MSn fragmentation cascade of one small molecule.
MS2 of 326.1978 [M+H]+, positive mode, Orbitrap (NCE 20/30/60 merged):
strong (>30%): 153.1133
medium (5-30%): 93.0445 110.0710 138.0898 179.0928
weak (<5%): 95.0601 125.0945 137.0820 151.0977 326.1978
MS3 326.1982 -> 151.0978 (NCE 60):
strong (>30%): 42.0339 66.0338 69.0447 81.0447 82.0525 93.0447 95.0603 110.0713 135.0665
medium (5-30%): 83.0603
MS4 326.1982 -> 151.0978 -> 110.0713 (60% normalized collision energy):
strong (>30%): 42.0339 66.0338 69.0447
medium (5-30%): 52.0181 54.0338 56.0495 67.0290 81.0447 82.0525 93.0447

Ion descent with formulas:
C18H24N5O+ -(C11H13NO)-> C7H11N4+ -(C2H3N)-> C5H8N3+
Question: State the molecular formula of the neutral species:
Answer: C18H23N5O
Question: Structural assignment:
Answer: c1(N(C)C)nnc(C)cc1NC(=O)NC1Cc2ccccc2C1C
